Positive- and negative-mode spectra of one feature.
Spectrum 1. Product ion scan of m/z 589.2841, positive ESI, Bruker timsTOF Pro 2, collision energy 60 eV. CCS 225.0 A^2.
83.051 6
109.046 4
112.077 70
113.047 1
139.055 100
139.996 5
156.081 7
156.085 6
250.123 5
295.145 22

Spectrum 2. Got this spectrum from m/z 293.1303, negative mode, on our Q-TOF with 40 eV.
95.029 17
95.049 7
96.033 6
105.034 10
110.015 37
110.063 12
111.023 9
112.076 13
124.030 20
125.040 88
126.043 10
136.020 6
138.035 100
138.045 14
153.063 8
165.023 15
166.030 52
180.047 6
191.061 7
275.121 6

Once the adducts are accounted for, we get 294.1384 from 589.2841 as [2M+H]+, 294.1376 from 293.1303 as [M-H]-.
1. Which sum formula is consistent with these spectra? C15H19FN2O3
2. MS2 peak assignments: from the [2M+H]+ precursor, 156.081 C11H10N+; 139.055 C8H8FO+; 112.077 C6H10NO+; 83.051 C5H7O+
3. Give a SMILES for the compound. COc1cc(F)cc(CNC(=O)C2CC(C)CC(=O)N2)c1
